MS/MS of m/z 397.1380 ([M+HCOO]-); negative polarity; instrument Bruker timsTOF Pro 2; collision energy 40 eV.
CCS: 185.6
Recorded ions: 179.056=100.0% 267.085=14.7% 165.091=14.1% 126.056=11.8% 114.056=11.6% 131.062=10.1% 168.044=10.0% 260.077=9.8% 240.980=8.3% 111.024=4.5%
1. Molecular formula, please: C16H16N8O2
2. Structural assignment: Cn1c(=O)c2c(ncn2Cc2nnnn2Cc2ccccc2)n(C)c1=O
